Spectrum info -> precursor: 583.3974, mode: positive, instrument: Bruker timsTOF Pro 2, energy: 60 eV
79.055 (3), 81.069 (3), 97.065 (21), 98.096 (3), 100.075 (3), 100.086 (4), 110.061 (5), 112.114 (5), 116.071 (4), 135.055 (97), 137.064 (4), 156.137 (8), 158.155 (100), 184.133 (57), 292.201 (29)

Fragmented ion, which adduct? [2M+H]+. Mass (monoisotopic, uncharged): 291.1947. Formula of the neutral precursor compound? C16H25N3O2. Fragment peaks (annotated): 184.133 C10H18NO2+, 158.155 C9H20NO+, 135.055 C7H7N2O+. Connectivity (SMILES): CCCN(CC1CCCCO1)C(=O)Nc1ccncc1C.
